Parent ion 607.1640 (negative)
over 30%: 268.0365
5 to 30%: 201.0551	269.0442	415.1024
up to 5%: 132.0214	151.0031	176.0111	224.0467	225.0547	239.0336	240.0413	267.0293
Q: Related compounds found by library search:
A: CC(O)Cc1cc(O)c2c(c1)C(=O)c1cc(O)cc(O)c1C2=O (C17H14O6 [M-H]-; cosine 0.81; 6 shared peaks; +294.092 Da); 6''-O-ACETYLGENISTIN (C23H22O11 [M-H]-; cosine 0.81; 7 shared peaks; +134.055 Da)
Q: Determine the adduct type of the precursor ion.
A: [M+HCOO]-
Q: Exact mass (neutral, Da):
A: 562.1686
Q: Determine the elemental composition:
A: C27H30O13
Q: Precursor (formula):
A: C28H31O15-
Q: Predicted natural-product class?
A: Shikimates and Phenylpropanoids / Isoflavonoids / Isoflavones
Q: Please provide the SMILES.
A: CC1OC(Oc2ccc(-c3coc4cc(OC5OC(C)C(O)C(O)C5O)cc(O)c4c3=O)cc2)C(O)C(O)C1O
Q: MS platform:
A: Orbitrap ID-X
Q: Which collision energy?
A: 60% (normalized)
